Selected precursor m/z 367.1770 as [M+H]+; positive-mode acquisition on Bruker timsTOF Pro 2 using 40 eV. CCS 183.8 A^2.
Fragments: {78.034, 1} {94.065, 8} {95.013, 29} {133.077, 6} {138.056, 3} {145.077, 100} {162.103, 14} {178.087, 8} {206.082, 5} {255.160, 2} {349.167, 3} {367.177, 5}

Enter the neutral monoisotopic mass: 366.1692. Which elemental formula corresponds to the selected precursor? C20H23N4O3+. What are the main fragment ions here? 349.167 C20H21N4O2+; 206.082 C11H12NO3+; 178.087 C10H12NO2+; 162.103 C9H12N3+; 145.077 C9H9N2+; 133.077 C8H9N2+; 95.013 C5H3O2+; 94.065 C6H8N+. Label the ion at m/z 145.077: C9H9N2+. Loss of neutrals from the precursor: H2O (water) to 349.167. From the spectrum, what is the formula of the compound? C20H22N4O3. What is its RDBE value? 12. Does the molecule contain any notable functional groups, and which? amide, pyridine, piperidine, furan, imidazole. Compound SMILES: C(Cc1cn2ccccc2n1)NC(=O)C1CCCN(C(=O)c2ccco2)C1.
